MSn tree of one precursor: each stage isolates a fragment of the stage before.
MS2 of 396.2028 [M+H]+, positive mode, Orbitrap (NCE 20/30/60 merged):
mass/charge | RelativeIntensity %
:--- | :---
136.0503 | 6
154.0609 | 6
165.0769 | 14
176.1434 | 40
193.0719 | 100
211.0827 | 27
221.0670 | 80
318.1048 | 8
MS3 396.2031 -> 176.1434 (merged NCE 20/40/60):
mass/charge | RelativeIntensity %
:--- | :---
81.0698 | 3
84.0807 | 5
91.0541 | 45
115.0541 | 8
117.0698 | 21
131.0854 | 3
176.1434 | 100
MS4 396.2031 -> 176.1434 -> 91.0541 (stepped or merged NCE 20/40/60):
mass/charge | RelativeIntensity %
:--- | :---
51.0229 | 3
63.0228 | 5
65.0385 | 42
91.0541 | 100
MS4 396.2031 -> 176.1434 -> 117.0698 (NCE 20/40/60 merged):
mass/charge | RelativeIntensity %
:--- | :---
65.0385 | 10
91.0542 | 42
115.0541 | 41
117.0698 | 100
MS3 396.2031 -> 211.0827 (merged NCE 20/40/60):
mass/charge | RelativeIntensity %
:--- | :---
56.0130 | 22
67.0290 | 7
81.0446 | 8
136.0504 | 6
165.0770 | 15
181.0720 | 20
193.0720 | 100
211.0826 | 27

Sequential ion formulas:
C21H26N5O3+ -(C9H8N4O3)-> C12H18N+ -(C5H11N)-> C7H7+
C21H26N5O3+ -(C9H8N4O3)-> C12H18N+ -(C3H9N)-> C9H9+
Q: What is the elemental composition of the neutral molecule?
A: C21H25N5O3
Q: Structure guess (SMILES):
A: Cn1cnc2c1c(=O)n(CC(=O)N1CCCCC1Cc1ccccc1)c(=O)n2C
